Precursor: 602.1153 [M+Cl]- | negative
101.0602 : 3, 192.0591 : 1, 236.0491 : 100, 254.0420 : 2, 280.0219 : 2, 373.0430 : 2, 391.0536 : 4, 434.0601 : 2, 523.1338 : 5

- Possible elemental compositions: C23H29N5O8S2 (+0.3 ppm), C26H23ClF5N5O2 (-0.3 ppm), C34H30ClNOS2 (+0.3 ppm), C17H34ClN5O10S2 (+4.1 ppm); 326 CHNOPSFCl formulas within 5 ppm
- Molecular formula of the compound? C23H29N5O8S2
- formula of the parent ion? C23H29ClN5O8S2-
- Compound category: Beta lactams
- Assigned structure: CCC=C(C(=O)NC1C(=O)N2C(C(=O)OCOC(=O)C(C)(C)C)=C(COC(N)=O)CSC12)c1csc(N)n1
- Any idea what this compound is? Cefcapene pivoxil
- MS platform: Orbitrap ID-X
- Collision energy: NCE 20%
